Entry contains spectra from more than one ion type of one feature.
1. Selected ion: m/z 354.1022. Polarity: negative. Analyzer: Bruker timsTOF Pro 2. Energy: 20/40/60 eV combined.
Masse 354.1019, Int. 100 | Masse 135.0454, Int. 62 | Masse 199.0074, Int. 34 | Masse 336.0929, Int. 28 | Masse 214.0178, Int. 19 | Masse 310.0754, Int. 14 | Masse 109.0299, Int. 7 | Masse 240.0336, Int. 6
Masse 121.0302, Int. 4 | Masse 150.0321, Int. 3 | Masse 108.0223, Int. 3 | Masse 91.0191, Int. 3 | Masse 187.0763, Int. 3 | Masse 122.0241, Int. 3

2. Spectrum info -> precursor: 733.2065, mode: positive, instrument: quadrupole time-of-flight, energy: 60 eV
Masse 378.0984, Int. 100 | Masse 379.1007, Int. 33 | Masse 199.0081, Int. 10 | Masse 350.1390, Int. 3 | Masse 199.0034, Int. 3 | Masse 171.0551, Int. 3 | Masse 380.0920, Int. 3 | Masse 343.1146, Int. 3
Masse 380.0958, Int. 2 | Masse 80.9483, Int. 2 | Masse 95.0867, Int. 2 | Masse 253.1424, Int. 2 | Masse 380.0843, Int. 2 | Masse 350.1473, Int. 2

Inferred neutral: 355.1095 from 354.1022 as [M-H]-, 355.1086 from 733.2065 as [2M+Na]+
Formula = C16H21NO6S
Fragments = from the [M-H]- precursor, 336.0929 C16H18NO5S-; 310.0754 C14H16NO5S-; 214.0178 C8H8NO4S-; 199.0074 C8H7O4S-; 135.0454 C8H7O2-
Smiles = O=S(=O)(NC1CC(O)C12CCOCC2)c1cccc2c1OCCO2
